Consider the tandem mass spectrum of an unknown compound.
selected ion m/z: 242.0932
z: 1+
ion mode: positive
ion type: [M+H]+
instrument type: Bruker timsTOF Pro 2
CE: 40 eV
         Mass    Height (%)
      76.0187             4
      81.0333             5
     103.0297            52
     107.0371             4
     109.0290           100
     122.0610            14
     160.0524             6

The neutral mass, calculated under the [M+H]+ assumption, is 242.0932 - 1.0073 = 241.0859 Da.
Mass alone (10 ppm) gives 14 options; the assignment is C13H11N3O2, error +3.3 ppm, RDBE 10.
Which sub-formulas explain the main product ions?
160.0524 C8H6N3O+, loss of C5H6O
122.0610 C7H8NO+, loss of C6H4N2O
109.0290 C6H5O2+, loss of C7H7N3
107.0371 C6H5NO+, loss of C7H7N2O
103.0297 C6H3N2+, loss of C7H9NO2
81.0333 C5H5O+, loss of C8H7N3O
76.0187 C5H2N+, loss of C8H10N2O2
Putative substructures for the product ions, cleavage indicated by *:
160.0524 *C(=O)N(C)c1cc(C#N)ccn1
109.0290 *C(=O)c1occc1C
103.0297 *c1cc(C#N)ccn1
81.0333 *c1occc1C
The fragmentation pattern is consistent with Cc1ccoc1C(=O)N(C)c1cc(C#N)ccn1, formula C13H11N3O2.
Remember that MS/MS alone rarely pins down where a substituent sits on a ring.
